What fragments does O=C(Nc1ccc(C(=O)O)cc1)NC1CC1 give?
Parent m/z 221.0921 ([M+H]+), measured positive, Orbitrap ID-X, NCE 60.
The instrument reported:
# +++, over 30%
58.0649 [C3H8N+]
# ++, 5 to 30%
41.0385 [C3H5+]; 42.0337 [C2H4N+]; 43.0415 [C2H5N+]; 65.0383; 108.0441 [C6H6NO+]
